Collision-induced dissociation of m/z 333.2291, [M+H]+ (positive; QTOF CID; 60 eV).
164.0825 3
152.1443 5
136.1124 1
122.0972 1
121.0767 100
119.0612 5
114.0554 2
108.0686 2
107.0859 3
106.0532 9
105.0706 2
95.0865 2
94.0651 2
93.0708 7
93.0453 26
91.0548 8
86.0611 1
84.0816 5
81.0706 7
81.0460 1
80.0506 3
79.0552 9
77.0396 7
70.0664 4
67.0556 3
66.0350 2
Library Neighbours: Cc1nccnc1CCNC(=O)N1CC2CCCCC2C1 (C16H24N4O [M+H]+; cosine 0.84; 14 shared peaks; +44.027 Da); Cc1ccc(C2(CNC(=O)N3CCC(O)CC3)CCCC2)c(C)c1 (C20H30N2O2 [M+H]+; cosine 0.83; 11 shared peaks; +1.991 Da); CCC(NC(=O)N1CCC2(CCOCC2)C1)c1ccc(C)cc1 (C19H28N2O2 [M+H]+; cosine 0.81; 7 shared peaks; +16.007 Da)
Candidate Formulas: C15H29FN4O3 (-1.6 ppm), C18H28N4O2 (+1.8 ppm), C13H29ClN8 (+4.4 ppm), C16H27F3N4 (+9.2 ppm), C18H33FO2S (+9.9 ppm); 16 CHNOPSFCl formulas within 10 ppm
Formula: C18H28N4O2
Name: rac-(3R,4R)-3-cyclopentyl-4-hydroxy-N-[2-(3-methylpyrazin-2-yl)ethyl]piperidine-1-carboxamide
Smiles: Cc1nccnc1CCNC(=O)N1CCC(O)C(C2CCCC2)C1
